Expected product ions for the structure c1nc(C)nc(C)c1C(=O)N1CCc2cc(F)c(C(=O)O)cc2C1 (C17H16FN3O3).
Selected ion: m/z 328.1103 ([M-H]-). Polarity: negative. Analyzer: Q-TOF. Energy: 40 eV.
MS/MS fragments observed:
Mass RA
284.1210 8
264.1147 34
243.0932 14
156.0452 12
107.0605 100
105.0438 5
101.0386 16
Ion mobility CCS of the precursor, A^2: 205.7
